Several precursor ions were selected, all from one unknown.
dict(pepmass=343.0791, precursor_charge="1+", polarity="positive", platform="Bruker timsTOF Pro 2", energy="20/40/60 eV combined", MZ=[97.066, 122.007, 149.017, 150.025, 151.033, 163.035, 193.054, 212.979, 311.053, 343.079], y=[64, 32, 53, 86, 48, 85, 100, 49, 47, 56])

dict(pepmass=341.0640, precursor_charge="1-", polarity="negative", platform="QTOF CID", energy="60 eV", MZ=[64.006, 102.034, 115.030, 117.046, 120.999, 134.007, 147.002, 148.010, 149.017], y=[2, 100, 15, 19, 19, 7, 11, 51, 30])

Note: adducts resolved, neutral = 342.0718 from 343.0791 as [M+H]+; 342.0713 from 341.0640 as [M-H]-.
Formula	C14H18N2O4S2
Fragments	from the [M+H]+ precursor, 212.979 C7H5N2O2S2+, 193.054 C7H13O4S+, 150.025 C7H6N2S+, 149.017 C7H5N2S+, 97.066 C6H9O+
Name	N-(1,2-benzothiazol-3-yl)-2-methoxy-2-(oxolan-3-yl)ethane-1-sulfonamide
Smiles	COC(CS(=O)(=O)Nc1nsc2ccccc12)C1CCOC1
